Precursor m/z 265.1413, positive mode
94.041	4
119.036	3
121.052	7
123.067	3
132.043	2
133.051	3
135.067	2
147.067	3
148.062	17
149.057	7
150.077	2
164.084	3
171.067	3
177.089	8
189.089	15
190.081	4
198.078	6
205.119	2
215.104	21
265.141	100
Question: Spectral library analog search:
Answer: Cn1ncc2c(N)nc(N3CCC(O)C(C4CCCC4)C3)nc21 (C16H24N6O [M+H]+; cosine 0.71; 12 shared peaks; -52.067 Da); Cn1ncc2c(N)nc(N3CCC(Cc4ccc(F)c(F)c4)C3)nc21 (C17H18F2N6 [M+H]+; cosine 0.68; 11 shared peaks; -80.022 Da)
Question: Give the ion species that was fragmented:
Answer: [M+H]+
Question: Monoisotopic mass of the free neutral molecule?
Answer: 264.1335
Question: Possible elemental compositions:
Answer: C13H19F3O2 (+1.2 ppm), C11H16N6O2 (+2.1 ppm), C16H21FS (-2.9 ppm), C6H16F4N6O (+7.0 ppm), C15H20O4 (-8.1 ppm); 14 CHNOPSFCl formulas within 10 ppm
Question: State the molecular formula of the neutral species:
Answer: C11H16N6O2
Question: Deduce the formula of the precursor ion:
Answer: C11H17N6O2+
Question: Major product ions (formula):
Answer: 215.104 C10H11N6+; 198.078 C10H8N5+; 189.089 C8H9N6+; 177.089 C7H9N6+; 149.057 C5H5N6+; 148.062 C6H6N5+
Question: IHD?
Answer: 7
Question: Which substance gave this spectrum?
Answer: rac-(3R,4R)-1-{6-amino-1-methyl-1H-pyrazolo[3,4-d]pyrimidin-4-yl}-4-methoxypyrrolidin-3-ol
Question: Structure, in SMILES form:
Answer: COC1CN(c2nc(N)nc3c2cnn3C)CC1O
Question: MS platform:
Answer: Bruker timsTOF Pro 2
Question: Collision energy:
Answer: stepped 20/40/60 eV
Question: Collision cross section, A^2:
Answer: 159.9
